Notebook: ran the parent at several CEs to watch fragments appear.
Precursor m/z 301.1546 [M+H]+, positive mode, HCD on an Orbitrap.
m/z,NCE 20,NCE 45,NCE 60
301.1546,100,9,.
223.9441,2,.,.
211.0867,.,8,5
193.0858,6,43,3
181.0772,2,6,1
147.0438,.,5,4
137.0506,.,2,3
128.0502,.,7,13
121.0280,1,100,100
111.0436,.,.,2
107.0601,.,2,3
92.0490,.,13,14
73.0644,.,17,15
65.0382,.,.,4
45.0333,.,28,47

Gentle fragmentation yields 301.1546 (C17H21N2O3+) as the main ion, while stronger fragmentation makes 121.0280 (C7H5O2+) the main ion.
Major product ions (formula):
193.0858 C11H13O3+, 121.0280 C7H5O2+, 92.0490 C6H6N+, 73.0644 C4H9O+, 45.0333 C2H5O+
Composition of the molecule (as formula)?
C17H20N2O3
Title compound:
4-(2-ethoxyethoxy)-N-(pyridin-3-ylmethyl)benzamide
Assigned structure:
CCOCCOc1ccc(C(=O)NCc2cccnc2)cc1
